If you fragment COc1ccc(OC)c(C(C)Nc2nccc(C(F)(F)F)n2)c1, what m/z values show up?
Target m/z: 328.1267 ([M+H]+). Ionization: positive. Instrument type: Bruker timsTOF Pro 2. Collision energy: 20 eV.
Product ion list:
m_z: [150.068,164.044,165.092,190.060]
rel_int: [0.065,0.032,1.000,0.138]
